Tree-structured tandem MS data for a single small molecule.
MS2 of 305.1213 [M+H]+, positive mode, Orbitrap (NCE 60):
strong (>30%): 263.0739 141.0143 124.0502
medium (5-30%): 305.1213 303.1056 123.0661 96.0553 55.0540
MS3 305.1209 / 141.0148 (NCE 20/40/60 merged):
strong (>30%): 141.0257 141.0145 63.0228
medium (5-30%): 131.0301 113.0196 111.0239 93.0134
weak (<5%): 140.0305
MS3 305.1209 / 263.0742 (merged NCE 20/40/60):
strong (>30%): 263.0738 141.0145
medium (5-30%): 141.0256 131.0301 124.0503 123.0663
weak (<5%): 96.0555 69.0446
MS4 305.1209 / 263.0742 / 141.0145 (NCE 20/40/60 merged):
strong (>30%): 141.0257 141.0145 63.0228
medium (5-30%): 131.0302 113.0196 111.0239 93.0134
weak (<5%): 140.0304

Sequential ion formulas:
C15H15F2N4O+, minus C8H12N4 gives C7H3F2O+
C15H15F2N4O+, minus C3H6 gives C12H9F2N4O+, minus C5H6N4 gives C7H3F2O+
Identify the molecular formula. C15H14F2N4O
Please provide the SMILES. O=C(Nc1cnc(N2CCCC2)nc1)c1cc(F)cc(F)c1
What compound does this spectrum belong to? 3,5-DIFLUORO-N-[2-(PYRROLIDIN-1-YL)PYRIMIDIN-5-YL]BENZAMIDE
